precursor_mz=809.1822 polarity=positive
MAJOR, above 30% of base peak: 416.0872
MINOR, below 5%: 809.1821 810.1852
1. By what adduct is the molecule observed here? [2M+Na]+
2. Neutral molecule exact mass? 393.0961
3. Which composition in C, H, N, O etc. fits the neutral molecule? C20H15N3O6
4. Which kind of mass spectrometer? Bruker timsTOF Pro 2
5. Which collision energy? 20 eV
6. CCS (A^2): 282.8
